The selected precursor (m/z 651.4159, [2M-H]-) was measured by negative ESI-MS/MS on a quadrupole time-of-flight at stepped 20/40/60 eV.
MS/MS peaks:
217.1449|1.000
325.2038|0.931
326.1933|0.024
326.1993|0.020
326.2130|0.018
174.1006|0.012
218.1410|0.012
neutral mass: 326.2107
precursor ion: C38H51N8O2-
fragments: 325.2038 C19H25N4O-, 217.1449 C12H17N4-
formula: C19H26N4O
rdbe: 9
groups: amide, pyrrolidine
name: 2-cyclopentylidene-1-[(3R,4R)-3-cyclopropyl-4-(3-cyclopropyl-1H-1,2,4-triazol-5-yl)pyrrolidin-1-yl]ethan-1-one
smiles: O=C(C=C1CCCC1)N1CC(c2nc(C3CC3)n[nH]2)C(C2CC2)C1
